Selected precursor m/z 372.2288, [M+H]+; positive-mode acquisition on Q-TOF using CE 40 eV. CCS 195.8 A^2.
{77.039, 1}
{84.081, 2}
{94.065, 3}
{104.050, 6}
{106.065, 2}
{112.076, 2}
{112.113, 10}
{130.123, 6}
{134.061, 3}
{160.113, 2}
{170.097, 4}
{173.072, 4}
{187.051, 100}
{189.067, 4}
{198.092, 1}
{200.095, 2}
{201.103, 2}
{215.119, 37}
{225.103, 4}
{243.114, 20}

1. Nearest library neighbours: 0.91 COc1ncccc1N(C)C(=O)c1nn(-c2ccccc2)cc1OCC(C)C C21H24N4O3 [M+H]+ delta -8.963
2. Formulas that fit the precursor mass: C14H35ClN5O2P (-0.4 ppm), C13H31ClFN7O2 (+0.9 ppm), C21H29N3O3 (+1.7 ppm), C11H30FN9O2S (-3.2 ppm); 42 CHNOPSFCl formulas within 10 ppm
3. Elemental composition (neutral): C21H29N3O3
4. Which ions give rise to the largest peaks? 243.114 C14H15N2O2+; 215.119 C13H15N2O+; 187.051 C10H7N2O2+
5. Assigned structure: CC(C)COc1cn(-c2ccccc2)nc1C(=O)N1CCCCC1CCO
